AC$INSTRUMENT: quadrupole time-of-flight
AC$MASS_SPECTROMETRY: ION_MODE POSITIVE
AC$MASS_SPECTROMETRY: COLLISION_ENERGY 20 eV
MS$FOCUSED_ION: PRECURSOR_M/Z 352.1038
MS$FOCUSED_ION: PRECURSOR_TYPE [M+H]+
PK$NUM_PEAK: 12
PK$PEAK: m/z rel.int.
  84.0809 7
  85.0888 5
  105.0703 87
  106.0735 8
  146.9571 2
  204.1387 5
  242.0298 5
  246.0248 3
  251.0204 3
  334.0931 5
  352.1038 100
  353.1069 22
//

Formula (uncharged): C17H21NO3S2. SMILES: c1(C)ccccc1COC1CCN(S(=O)(=O)c2ccsc2)CC1. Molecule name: 4-[(2-methylphenyl)methoxy]-1-(thiophene-3-sulfonyl)piperidine.
